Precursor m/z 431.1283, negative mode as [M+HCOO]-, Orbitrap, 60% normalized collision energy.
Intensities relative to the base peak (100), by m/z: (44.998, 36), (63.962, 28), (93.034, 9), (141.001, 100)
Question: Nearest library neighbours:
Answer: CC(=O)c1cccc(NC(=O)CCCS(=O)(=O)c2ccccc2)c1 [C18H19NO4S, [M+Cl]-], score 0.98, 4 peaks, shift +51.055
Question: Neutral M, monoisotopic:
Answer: 386.1300
Question: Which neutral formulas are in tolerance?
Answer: C20H22N2O4S (+0.2 ppm), C23H19ClN4 (+0.7 ppm), C13H16F6N6O (+2.9 ppm); 72 CHNOPSFCl formulas within 5 ppm
Question: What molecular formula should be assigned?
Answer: C20H22N2O4S
Question: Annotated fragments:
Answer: 141.001 C6H5O2S-, 63.962 O2S-
Question: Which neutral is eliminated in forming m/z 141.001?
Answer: C15H18N2O4
Question: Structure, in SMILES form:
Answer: CN(C)C(=O)c1cccc(C(=O)NC2CC(S(=O)(=O)c3ccccc3)C2)c1
